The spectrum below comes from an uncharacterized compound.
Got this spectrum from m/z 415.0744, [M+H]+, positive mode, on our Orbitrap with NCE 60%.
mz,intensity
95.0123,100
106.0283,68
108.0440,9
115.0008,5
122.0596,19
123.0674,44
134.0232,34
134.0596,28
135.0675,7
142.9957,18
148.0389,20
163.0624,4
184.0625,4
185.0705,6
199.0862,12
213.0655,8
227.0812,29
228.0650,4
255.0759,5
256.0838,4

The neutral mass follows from [M+H]+ as 415.0744 - 1.0073 = 414.0671 Da.
Formula: C20H15FN2O5S, -3.5 ppm, RDBE 14 (one of 147 candidates at 5 ppm).
Main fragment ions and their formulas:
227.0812 C13H11N2O2+, loss of C7H5FO3S
199.0862 C12H11N2O+, loss of C8H5FO4S
142.9957 C6H4FOS+, loss of C14H12N2O4
134.0232 C7H4NO2+, loss of C13H12FNO3S
123.0674 C7H9NO+, loss of C13H7FNO4S
122.0596 C7H8NO+, loss of C13H8FNO4S
106.0283 C6H4NO+, loss of C14H12FNO4S
Portions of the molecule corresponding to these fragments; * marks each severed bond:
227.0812 *c1ccc(Nc2oc(-c3ccco3)nc2*)cc1
134.0232 *c1nc(-c2ccco2)oc1*
123.0674 *Nc1ccc(OC)cc1
122.0596 *Nc1ccc(OC)cc1
Best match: COc1ccc(Nc2oc(-c3ccco3)nc2S(=O)(=O)c2ccc(F)cc2)cc1 [C20H15FN2O5S]
